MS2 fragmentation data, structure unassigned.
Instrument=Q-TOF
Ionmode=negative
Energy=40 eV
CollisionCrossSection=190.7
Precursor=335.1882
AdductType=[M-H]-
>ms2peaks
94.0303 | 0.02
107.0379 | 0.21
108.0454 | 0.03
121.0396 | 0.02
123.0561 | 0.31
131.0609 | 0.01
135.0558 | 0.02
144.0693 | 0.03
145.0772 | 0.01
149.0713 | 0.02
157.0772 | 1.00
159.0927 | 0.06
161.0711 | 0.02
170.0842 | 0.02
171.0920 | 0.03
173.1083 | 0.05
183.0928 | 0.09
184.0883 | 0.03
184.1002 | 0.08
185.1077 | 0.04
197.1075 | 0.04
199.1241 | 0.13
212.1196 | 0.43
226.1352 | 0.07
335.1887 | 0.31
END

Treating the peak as [M-H]- leaves a neutral of 335.1882 + 1.0073 = 336.1955 Da.
Exam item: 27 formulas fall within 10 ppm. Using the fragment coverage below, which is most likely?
C20H24N4O +1.4 ppm, 100%
C17H25FN4O2 -2.0 ppm, 100%
C18H29N2O2P -3.5 ppm, 100%
C19H29ClN2O -4.1 ppm, 95%
C17H28N4OS -8.6 ppm, 100%
Fragment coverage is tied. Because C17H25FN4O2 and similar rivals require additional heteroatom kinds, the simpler C20H24N4O is chosen (+1.4 ppm; RDBE 11).
My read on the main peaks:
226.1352 C14H16N3-, loss of C6H7NO
212.1196 C13H14N3-, loss of C7H9NO
199.1241 C13H15N2-, loss of C7H8N2O
184.1002 C12H12N2-, loss of C8H11N2O
183.0928 C12H11N2-, loss of C8H12N2O
157.0772 C10H9N2-, loss of C10H14N2O
123.0561 C6H7N2O-, loss of C14H16N2
Proposed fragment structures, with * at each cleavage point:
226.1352 *CN1CCCC(c2nc3cc(C)ccc3[nH]2)C1
212.1196 *N1CCCC(c2nc3cc(C)ccc3[nH]2)C1
199.1241 *CCCC(C*)c1nc2cc(C)ccc2[nH]1
The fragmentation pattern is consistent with COc1ncccc1CN1CCCC(c2nc3cc(C)ccc3[nH]2)C1, formula C20H24N4O.
Stereochemistry: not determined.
